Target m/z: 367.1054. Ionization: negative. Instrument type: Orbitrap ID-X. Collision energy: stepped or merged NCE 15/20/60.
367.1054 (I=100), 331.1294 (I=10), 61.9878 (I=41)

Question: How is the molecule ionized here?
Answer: [M+Cl]-
Question: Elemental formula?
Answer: C17H20N2O5
Question: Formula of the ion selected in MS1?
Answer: C17H20ClN2O5-
Question: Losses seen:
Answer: ClH (hydrogen chloride) to 331.1294
Question: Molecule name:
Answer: N-{3-[(3,5-dimethoxybenzoyl)amino]propyl}-2-furamide
Question: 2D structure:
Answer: COc1cc(OC)cc(C(=O)NCCCNC(=O)c2ccco2)c1
